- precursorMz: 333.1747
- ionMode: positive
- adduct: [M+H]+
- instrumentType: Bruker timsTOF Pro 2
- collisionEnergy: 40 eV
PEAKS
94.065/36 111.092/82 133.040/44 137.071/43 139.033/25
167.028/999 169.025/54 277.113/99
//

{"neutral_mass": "332.1671", "candidate_formulas": "C17H24N4OS (+1.0 ppm), C15H26FN2O3P (+2.8 ppm), C15H29N2O2PS (-4.0 ppm), C13H24N4O6 (-6.5 ppm); 37 CHNOPSFCl formulas within 10 ppm", "formula": "C17H24N4OS", "fragments": "277.113 C13H17N4OS+; 167.028 C7H7N2OS+; 111.092 C6H11N2+", "smiles": "CC(C)(C)Sc1cc(CNC(=O)N2CCC(C#N)CC2)ccn1", "name": "N-{[2-(tert-butylsulfanyl)pyridin-4-yl]methyl}-4-cyanopiperidine-1-carboxamide"}
